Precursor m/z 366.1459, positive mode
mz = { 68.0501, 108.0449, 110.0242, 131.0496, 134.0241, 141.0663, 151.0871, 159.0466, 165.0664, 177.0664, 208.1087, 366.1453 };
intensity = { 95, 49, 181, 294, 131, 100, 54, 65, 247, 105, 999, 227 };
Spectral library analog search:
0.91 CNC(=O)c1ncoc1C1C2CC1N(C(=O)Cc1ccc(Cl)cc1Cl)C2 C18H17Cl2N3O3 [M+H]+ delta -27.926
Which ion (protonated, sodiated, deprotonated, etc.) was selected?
[M+H]+
Which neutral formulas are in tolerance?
C16H26F2NO2PS (-1.0 ppm), C12H21ClFN7O3 (+2.1 ppm), C11H21FN7O4P (+2.6 ppm), C20H19N3O4 (+2.9 ppm), C10H17F2N9O4 (+4.0 ppm); 85 CHNOPSFCl formulas within 10 ppm
Which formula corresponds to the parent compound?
C20H19N3O4
Groups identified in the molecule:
amide, benzene ring, pyrrolidine, furan
Candidate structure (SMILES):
CNC(=O)c1ncoc1C1C2CC1N(C(=O)Cc1cc3ccccc3o1)C2
Proposed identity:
5-{2-[2-(1-benzofuran-2-yl)acetyl]-2-azabicyclo[2.1.1]hexan-5-yl}-N-methyl-1,3-oxazole-4-carboxamide
Which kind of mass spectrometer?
Bruker timsTOF Pro 2
Which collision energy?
stepped 20/40/60 eV
CCS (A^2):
174.0
